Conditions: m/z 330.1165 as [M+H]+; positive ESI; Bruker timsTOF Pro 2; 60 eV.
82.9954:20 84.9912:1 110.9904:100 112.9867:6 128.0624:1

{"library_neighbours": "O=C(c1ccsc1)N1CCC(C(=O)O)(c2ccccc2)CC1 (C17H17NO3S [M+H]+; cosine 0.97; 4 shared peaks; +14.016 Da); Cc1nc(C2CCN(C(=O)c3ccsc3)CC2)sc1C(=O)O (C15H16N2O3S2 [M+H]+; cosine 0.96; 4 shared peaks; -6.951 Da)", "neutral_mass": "329.1086", "formula": "C18H19NO3S", "fragments": "110.9904 C5H3OS+; 82.9954 C4H3S+", "rdbe": "10", "smiles": "COC(=O)C1(c2ccccc2)CCN(C(=O)c2ccsc2)CC1"}
